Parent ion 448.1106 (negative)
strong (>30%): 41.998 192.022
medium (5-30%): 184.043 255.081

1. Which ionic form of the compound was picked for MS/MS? [M-H]-
2. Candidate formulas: C14H24FNO14 (-0.5 ppm), C21H24ClN3O4S (+0.6 ppm), C19H26ClF2N3OS2 (+1.1 ppm), C16H19ClF3N7O3 (-2.5 ppm), C18H31Cl2F2NOS2 (-3.0 ppm); 141 CHNOPSFCl formulas within 5 ppm
3. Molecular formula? C21H24ClN3O4S
4. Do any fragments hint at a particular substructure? 41.998 = cyanate
5. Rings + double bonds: 11
6. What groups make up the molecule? amide; lactam; sulfonamide; benzene ring; aryl chloride
7. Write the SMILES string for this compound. CCN(CC)S(=O)(=O)c1ccc(C(=O)NC2CC(=O)N(c3ccc(Cl)cc3)C2)cc1
8. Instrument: Orbitrap ID-X
9. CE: NCE 45
